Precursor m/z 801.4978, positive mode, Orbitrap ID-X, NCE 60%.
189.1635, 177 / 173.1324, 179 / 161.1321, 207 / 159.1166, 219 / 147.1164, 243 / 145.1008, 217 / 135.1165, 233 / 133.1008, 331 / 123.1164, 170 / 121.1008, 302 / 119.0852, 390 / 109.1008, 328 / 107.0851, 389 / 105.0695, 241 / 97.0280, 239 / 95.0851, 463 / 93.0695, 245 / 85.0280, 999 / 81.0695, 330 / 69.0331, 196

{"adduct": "[M+H]+", "neutral_mass": "800.4922", "formula": "C42H72O14", "precursor_ion": "C42H73O14+", "fragments": "119.0852 C9H11+; 95.0851 C7H11+; 85.0280 C4H5O2+", "smiles": "C1(CO)OC(OC(CCC(C)C2CCC3(C)C4CC=C5C(CCC(O)C5(C)C)C4(C)C(O)CC23C)C(C)(C)O)C(OC2OC(CO)C(O)C(O)C2O)C(O)C1O", "name": "Mogroside II-A"}
